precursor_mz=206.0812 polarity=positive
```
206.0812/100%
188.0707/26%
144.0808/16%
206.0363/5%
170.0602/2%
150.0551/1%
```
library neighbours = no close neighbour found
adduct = [M+H]+
neutral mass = 205.0739
formula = C11H11NO3
rdbe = 7
smiles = c12ccc(C(=O)O)cc1CCCC(=O)N2
instrument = Orbitrap ID-X
collision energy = 20% (normalized)
